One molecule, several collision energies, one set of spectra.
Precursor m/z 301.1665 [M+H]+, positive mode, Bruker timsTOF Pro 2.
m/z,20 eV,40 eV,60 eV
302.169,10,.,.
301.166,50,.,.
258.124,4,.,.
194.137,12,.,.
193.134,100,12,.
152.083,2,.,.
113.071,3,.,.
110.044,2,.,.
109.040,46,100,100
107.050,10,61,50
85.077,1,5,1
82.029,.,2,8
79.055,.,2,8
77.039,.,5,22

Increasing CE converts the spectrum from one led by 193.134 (C11H17N2O+) to one led by 109.040 (C5H5N2O+).
Question: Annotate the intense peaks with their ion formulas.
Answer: 193.134 C11H17N2O+; 109.040 C5H5N2O+; 107.050 C7H7O+; 77.039 C6H5+
Question: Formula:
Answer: C16H20N4O2
Question: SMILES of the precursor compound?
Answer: Cc1[nH]ncc1C(=O)N1CCN(Cc2cccc(O)c2)CC1
